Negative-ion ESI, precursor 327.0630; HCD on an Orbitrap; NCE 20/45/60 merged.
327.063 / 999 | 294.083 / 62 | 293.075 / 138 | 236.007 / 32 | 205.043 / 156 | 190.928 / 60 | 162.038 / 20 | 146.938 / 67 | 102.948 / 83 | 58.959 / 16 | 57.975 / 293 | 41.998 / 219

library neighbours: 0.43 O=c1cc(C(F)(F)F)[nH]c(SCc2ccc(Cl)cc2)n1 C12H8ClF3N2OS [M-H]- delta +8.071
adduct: [M-H]-
candidate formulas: C17H16N2OS2 (-0.4 ppm), C12H9ClN10 (+0.8 ppm), C22H10F2O (+0.9 ppm), C10H13F4N4O2P (-2.9 ppm); 46 CHNOPSFCl formulas within 5 ppm
formula: C17H16N2OS2
fragments: 236.007 C10H8N2OS2-, 205.043 C10H9N2OS-, 41.998 CNO-
diagnostic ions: 41.998 = cyanate
smiles: c1cccc(CSc2nc3sc4c(c3c(=O)[nH]2)CCCC4)c1
